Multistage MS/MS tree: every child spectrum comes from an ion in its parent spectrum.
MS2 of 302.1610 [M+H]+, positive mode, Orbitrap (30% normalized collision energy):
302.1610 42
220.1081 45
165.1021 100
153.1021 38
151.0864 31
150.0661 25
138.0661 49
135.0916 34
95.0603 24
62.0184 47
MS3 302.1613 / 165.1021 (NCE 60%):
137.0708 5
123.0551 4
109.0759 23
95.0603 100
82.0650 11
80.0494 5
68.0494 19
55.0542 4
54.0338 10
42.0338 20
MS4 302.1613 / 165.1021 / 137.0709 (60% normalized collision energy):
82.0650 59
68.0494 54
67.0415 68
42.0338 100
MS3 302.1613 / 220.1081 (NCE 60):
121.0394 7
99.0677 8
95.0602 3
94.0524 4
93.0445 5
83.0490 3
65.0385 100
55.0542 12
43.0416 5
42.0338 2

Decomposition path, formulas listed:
C15H20N5O2+, minus C6H7N3O gives C9H13N2O+, minus C2H4 gives C7H9N2O+
C15H20N5O2+, minus C4H6N2 gives C11H14N3O2+
{"formula": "C15H19N5O2", "smiles": "Cc1nnccc1C(=O)NCC1(c2cnn(C)c2)CCCO1"}
